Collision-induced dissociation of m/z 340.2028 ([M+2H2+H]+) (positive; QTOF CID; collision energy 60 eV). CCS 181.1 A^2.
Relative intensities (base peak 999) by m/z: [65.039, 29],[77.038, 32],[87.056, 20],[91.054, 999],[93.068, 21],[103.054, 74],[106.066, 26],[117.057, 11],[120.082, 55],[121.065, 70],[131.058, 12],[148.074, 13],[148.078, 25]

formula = C17H22FN3O3
smiles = CNC(=O)CN(CCCF)C(=O)c1ccc2c(c1)CCC(=O)N2C
